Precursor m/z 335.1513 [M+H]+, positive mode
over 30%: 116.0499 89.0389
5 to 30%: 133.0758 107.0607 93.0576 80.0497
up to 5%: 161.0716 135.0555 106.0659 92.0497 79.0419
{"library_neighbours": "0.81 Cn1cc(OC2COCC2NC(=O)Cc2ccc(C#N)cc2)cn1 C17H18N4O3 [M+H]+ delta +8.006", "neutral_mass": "334.1430", "candidate_formulas": "C19H18N4O2 (+3.1 ppm), C10H25Cl2FN6O (-3.2 ppm), C9H16F2N10O2 (+4.3 ppm), C24H18N2 (-8.9 ppm); 55 CHNOPSFCl formulas within 10 ppm", "formula": "C19H18N4O2", "smiles": "N#Cc1cccc(CN2C(=O)CCC2C(=O)NCc2ccncc2)c1", "instrument": "Bruker timsTOF Pro 2", "collision_energy": "60 eV", "ccs": "177.2"}
